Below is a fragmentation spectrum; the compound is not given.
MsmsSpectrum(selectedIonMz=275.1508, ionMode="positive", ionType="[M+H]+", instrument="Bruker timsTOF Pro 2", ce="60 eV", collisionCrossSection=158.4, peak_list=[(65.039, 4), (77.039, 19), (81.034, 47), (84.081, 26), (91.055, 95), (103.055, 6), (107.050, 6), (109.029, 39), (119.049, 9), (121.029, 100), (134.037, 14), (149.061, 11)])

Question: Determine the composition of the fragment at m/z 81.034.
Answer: C5H5O+
Question: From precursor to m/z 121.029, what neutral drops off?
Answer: C7H14N4
Question: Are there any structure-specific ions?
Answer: 77.039 = phenyl
Question: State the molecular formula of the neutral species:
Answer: C14H18N4O2
Question: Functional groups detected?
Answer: tertiary amine; benzene ring
Question: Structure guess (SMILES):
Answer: c1ccc2c(c1)OC(CN(C)Cc1ncnn1C)CO2
